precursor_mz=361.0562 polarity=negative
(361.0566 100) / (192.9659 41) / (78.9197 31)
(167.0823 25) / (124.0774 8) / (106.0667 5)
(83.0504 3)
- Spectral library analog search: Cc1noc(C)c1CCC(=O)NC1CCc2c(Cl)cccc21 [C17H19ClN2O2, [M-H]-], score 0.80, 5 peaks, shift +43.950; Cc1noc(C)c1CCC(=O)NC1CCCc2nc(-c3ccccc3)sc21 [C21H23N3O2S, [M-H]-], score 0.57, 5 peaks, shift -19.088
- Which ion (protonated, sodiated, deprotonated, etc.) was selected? [M-H]-
- Which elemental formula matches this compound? C17H19BrN2O2
- Substructure-indicative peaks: 78.9197 = bromide
- Structural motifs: amide; benzene ring; aryl bromide
- Compound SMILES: Cc1noc(C)c1CCC(=O)NC1CCc2c(Br)cccc21
- What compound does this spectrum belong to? N-(4-bromo-2,3-dihydro-1H-inden-1-yl)-3-(3,5-dimethyl-1,2-oxazol-4-yl)propanamide
- Which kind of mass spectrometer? Bruker timsTOF Pro 2
- Energy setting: 20/40/60 eV combined
- Collision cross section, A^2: 179.5
